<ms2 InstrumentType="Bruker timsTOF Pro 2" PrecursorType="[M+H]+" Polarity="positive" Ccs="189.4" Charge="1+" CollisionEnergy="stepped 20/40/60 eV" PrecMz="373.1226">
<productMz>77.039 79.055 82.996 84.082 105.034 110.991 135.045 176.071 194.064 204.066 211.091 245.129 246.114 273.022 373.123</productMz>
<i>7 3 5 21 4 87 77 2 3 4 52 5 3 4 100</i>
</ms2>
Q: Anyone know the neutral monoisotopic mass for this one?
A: 372.1144
Q: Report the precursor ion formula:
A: C19H21N2O4S+
Q: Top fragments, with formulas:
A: 211.091 C10H15N2OS+; 135.045 C8H7O2+; 110.991 C5H3OS+; 84.082 C5H10N+; 77.039 C6H5+
Q: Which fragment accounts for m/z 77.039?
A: C6H5+
Q: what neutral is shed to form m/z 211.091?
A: C9H6O3
Q: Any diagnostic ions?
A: 135.045 = methylenedioxybenzyl or methoxybenzoyl, 84.082 = tetrahydropyridinium (piperidine type), 77.039 = phenyl
Q: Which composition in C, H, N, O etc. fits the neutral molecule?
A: C19H20N2O4S
Q: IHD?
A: 11
Q: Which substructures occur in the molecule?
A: amide, benzene ring, piperidine, thiophene
Q: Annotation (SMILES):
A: O=C(NC1CCN(C(=O)Cc2ccc3c(c2)OCO3)CC1)c1ccsc1
